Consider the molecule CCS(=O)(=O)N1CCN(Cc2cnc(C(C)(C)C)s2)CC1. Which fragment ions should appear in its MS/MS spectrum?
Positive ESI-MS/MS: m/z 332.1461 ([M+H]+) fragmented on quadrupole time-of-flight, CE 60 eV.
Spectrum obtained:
77.039 = 0.31 / 79.055 = 0.17 / 80.050 = 0.12 / 91.055 = 0.23 / 93.071 = 0.21 / 96.081 = 0.30 / 97.011 = 0.21 / 103.055 = 0.16 / 105.058 = 0.12 / 106.066 = 0.21 / 120.081 = 0.70 / 124.022 = 0.14 / 137.043 = 1.00 / 138.042 = 0.11 / 139.046 = 0.34 / 154.069 = 0.12
